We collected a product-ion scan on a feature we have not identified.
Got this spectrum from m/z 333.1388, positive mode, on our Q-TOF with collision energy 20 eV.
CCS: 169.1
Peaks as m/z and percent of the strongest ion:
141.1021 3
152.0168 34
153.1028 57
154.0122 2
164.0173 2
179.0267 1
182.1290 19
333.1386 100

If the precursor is [M+H]+, then M = 333.1388 - 1.0073 = 332.1315 Da.
66 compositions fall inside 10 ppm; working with C16H20N4O2S (+2.5 ppm; RDBE 9).
Top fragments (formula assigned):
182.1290 C9H16N3O+, loss of C7H5NOS
153.1028 C8H13N2O+, loss of C8H8N2OS
152.0168 C7H6NOS+, loss of C9H15N3O
Matched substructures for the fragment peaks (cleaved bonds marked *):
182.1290 *CNCc1c(CC)nn(C)c1OC
153.1028 *Cc1c(CC)nn(C)c1OC
152.0168 *c1cnc(-c2ccco2)s1
The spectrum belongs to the C16H20N4O2S compound n1(C)nc(CC)c(CNCc2cnc(-c3ccco3)s2)c1OC.
